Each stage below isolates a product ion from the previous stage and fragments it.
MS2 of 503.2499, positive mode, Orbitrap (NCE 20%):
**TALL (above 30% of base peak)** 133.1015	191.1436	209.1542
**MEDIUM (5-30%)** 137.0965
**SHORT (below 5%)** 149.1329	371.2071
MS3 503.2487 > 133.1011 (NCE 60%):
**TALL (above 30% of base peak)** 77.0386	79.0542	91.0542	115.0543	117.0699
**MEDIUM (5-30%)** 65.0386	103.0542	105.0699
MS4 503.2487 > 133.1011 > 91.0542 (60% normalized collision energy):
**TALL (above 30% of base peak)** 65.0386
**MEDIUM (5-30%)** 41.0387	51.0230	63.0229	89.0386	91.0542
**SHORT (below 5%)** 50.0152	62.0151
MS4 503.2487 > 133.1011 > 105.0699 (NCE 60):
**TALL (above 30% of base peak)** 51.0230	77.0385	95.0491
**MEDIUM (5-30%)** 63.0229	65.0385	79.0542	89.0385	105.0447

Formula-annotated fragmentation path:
C24H39O11+ -(C14H26O11)-> C10H13+ -(C3H6)-> C7H7+
C24H39O11+ -(C14H26O11)-> C10H13+ -(C2H4)-> C8H9+
ADDUCT: [M+H]+
FORMULA: C24H38O11
SMILES: O(CC1OC(OC(C)C=CC2C(C)=CC(=O)CC2(C)C)C(O)C(O)C1O)C1OCC(O)C(O)C1O
NAME: Eriojaposide A
